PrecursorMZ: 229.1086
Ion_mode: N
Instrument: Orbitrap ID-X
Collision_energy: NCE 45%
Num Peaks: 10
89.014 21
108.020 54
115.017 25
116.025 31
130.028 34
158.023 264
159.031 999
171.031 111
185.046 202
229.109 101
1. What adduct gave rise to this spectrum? [M-H]-
2. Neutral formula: C12H14N4O
3. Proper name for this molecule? Tirasemtiv
4. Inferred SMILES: C(#C)c1cnc2[nH]c(=O)n(C(CC)CC)c2n1
